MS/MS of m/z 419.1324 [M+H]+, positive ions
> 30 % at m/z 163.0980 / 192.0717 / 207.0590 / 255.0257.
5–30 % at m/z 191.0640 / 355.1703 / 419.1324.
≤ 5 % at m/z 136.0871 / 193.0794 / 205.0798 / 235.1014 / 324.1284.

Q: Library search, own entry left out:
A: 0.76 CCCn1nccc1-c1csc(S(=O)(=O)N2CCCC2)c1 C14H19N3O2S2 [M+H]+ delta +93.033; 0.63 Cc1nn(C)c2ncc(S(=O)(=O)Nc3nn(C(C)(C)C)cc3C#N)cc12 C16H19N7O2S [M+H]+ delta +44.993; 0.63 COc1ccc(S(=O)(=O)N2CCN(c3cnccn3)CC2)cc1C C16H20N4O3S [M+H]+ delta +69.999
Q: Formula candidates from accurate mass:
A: C18H22N6O2S2 (+1.3 ppm), C15H20F6N4OS (-2.6 ppm), C12H24F2N6O4S2 (-4.1 ppm); 105 CHNOPSFCl formulas within 5 ppm
Q: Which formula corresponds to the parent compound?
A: C18H22N6O2S2
Q: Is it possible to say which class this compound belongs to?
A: Piperazines
Q: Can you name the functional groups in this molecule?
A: sulfonamide, piperazine, thiazole, pyrimidine
Q: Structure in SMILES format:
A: Cc1csc(-c2cc(S(=O)(=O)N3CCN(c4ncccn4)CC3)c(C)n2C)n1
Q: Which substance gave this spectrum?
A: 2-(4-{[1,2-dimethyl-5-(4-methyl-1,3-thiazol-2-yl)-1H-pyrrol-3-yl]sulfonyl}piperazin-1-yl)pyrimidine
Q: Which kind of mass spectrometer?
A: Orbitrap ID-X
Q: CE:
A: NCE 20
